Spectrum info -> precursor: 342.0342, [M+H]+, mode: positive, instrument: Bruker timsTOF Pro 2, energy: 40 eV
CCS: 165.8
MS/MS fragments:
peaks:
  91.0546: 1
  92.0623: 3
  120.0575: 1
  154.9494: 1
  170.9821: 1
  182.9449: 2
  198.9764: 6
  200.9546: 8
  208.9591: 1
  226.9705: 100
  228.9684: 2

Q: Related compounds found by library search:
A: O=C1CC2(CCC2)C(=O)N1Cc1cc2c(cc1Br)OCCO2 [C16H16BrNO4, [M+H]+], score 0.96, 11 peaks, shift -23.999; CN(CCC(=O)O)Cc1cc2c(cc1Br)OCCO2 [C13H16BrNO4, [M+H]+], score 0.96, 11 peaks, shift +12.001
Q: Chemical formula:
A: C14H16BrNO4
Q: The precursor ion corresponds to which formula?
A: C14H17BrNO4+
Q: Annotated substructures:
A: carboxylic acid, tertiary amine, benzene ring, pyrrolidine, aryl bromide
Q: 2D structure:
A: Brc1cc2c(cc1CN1CCC(C(=O)O)C1)OCCO2
